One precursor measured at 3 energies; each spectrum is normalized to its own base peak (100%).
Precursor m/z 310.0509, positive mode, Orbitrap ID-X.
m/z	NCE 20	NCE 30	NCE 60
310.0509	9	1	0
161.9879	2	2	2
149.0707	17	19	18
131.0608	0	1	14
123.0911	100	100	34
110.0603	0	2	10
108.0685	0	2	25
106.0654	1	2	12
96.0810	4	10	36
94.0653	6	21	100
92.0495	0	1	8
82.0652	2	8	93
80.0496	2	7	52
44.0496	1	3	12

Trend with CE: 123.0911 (C7H11N2+) dominant early, 94.0653 (C6H8N+) dominant late.
1. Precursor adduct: [M+H-H2O]+
2. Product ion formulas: 149.0707 C8H9N2O+, 131.0608 C8H7N2+, 123.0911 C7H11N2+, 108.0685 C6H8N2+, 106.0654 C7H8N+, 96.0810 C6H10N+, 94.0653 C6H8N+, 82.0652 C5H8N+
3. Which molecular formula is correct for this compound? C14H15Cl2N3O2
4. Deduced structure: Cn1cccc1C(O)CNC(=O)Nc1ccc(Cl)c(Cl)c1
